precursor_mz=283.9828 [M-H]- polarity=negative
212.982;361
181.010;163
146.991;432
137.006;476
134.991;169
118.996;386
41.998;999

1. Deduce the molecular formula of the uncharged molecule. C11H5F2NO4S
2. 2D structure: O=C1NC(=O)C(=Cc2ccc3c(c2)OC(F)(F)O3)S1
3. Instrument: Orbitrap ID-X
4. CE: NCE 60%
